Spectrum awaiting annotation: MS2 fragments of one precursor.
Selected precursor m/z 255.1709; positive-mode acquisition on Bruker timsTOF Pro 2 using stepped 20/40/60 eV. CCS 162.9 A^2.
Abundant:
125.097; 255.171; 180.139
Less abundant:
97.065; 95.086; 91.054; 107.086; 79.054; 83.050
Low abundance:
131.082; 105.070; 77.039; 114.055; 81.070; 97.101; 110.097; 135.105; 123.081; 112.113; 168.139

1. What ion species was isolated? [M+H]+
2. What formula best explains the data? C13H22N2O3
3. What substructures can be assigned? methoxy; secondary amine; carbamate
4. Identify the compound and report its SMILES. COC(=O)N1CC(NC2C3CCOC3C2(C)C)C1
